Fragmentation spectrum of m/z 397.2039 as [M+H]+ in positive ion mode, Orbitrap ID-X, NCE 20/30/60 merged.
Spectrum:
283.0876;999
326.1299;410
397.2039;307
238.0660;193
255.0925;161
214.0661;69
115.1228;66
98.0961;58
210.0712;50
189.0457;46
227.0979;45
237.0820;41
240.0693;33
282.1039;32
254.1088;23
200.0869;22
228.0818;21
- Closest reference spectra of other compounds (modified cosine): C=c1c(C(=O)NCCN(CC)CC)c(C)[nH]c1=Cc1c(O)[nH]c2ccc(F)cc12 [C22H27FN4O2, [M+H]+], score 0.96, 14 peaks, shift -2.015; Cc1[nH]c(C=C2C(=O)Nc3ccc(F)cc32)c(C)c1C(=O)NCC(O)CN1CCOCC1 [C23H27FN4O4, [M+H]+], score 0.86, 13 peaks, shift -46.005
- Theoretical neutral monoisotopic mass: 396.1962
- Which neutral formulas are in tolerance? C15H25FN10S (-0.5 ppm), C22H25FN4O2 (+1.2 ppm), C22H33FOS2 (+2.4 ppm), C19H29ClF4N2 (+2.7 ppm); 39 CHNOPSFCl formulas within 5 ppm
- what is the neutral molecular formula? C22H25FN4O2
- What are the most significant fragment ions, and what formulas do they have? 326.1299 C18H17FN3O2+; 283.0876 C16H12FN2O2+; 255.0925 C15H12FN2O+; 238.0660 C15H9FNO+; 227.0979 C14H12FN2+; 210.0712 C14H9FN+; 115.1228 C6H15N2+; 98.0961 C6H12N+
- Unsaturation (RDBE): 12
- Top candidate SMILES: Cc1[nH]c(C=C2C(=O)Nc3ccc(F)cc32)c(C)c1C(=O)NCCN1CCCC1
- Putative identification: Toceranib
